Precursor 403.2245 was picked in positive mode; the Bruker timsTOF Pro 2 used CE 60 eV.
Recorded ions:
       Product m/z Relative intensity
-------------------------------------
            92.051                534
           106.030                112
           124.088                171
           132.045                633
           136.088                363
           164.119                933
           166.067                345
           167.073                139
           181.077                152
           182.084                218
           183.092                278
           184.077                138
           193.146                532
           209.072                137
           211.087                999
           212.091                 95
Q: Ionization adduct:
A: [M+H]+
Q: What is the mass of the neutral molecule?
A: 402.2168
Q: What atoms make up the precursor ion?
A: C23H27N6O+
Q: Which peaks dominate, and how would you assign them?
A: 211.087 C13H11N2O+, 164.119 C9H14N3+, 132.045 C8H6NO+
Q: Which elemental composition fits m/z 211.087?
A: C13H11N2O+
Q: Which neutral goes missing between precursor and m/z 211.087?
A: C10H16N4
Q: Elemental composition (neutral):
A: C23H26N6O
Q: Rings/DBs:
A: 14
Q: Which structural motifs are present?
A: amide, aniline nitrogen, benzene ring, pyridine, piperidine
Q: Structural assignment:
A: O=C(c1ccccc1NCc1cccnc1)N1CCCC(c2nnc3n2CCC3)C1
Q: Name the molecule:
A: N-[(pyridin-3-yl)methyl]-2-(3-{5H,6H,7H-pyrrolo[2,1-c][1,2,4]triazol-3-yl}piperidine-1-carbonyl)aniline
